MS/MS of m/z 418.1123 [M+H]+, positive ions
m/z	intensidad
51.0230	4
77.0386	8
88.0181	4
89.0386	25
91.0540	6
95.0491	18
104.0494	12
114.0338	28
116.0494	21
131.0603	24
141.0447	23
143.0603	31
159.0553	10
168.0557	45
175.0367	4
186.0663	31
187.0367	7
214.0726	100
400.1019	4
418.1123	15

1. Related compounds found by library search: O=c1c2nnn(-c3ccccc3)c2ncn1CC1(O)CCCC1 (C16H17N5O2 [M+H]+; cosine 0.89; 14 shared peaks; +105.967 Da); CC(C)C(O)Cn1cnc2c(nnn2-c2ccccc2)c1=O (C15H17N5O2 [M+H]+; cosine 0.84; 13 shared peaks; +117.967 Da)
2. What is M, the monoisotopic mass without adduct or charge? 417.1049
3. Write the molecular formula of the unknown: C19H14F3N5O3
4. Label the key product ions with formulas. 214.0726 C10H8N5O+; 187.0367 C9H6F3O+; 95.0491 C6H7O+; 89.0386 C7H5+; 77.0386 C6H5+
5. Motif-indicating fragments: 91.0540 = benzyl/tropylium, 77.0386 = phenyl
6. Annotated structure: O=c1c2nnn(-c3ccccc3)c2ncn1CC(O)c1ccc(OC(F)(F)F)cc1
7. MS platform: Orbitrap ID-X, MSn scans merged into one pseudo-MS2
8. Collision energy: merged NCE 20/30/40/60
